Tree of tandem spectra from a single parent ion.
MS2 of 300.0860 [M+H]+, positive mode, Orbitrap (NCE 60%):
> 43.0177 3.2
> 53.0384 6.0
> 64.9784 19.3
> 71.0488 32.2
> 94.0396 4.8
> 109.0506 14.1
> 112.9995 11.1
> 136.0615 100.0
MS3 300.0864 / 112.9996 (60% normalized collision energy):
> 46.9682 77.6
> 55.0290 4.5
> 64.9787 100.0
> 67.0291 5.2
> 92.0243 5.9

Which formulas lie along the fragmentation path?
C10H15N5O4P+, minus C9H9N5 gives CH6O4P+
Formula	C10H14N5O4P
Class	Imidazopyrimidines / Purines and purine derivatives
Smiles	Nc1ncc2ncn(CC3(OCP(=O)(O)O)CC3)c2n1
Name	Besifovir
